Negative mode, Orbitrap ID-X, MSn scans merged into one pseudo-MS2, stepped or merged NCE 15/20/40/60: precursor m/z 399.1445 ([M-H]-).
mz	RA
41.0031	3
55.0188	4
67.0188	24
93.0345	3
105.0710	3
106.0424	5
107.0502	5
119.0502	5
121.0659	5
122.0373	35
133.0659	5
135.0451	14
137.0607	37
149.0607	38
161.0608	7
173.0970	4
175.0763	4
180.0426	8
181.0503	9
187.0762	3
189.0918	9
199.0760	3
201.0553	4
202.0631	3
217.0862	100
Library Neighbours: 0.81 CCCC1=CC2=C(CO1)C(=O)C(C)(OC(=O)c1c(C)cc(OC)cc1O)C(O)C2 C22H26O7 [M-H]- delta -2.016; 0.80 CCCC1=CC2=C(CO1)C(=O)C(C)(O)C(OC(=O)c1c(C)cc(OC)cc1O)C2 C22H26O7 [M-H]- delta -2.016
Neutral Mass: 400.1522
Formula: C22H24O7
Fragments: 217.0862 C13H13O3-; 149.0607 C9H9O2-; 137.0607 C8H9O2-
Rdbe: 11
Smiles: CC=CC1=CC2=C(CO1)C(=O)C(C)(OC(=O)c1c(C)cc(O)cc1OC)C(O)C2
Name: Kasanosin C
